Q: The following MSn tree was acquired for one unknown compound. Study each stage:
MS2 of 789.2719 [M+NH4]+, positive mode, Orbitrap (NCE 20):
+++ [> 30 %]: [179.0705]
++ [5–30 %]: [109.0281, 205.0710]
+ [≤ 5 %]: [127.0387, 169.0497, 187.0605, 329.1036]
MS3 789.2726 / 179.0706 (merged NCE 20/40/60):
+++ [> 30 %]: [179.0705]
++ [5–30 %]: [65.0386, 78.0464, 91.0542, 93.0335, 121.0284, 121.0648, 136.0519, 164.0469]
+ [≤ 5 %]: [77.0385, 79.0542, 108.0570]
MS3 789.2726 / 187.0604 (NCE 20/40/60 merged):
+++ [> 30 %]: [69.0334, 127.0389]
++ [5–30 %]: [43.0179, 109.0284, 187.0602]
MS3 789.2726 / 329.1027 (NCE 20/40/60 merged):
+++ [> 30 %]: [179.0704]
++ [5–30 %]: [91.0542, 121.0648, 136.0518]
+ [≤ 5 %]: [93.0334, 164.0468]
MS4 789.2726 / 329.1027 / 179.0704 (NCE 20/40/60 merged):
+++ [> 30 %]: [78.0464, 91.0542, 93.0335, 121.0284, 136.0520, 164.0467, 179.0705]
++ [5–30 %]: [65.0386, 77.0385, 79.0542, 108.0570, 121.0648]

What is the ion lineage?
C37H45N2O17+, minus C27H34N2O14 gives C10H11O3+
C37H45N2O17+, minus C29H34N2O12 gives C8H11O5+
C37H45N2O17+, minus C19H28N2O11 gives C18H17O6+, minus C8H6O3 gives C10H11O3+
FORMULA: C37H41NO17
SMILES: Cc1cc(OC(=O)c2c(C)cc(OC)cc2OC)cc(OC2OC(CO)C(O)C(O)C2OC(C)=O)c1C(=O)Oc1cc(C)c(C(=O)NC(C)C(=O)O)c(O)c1
NAME: Amidepsine H
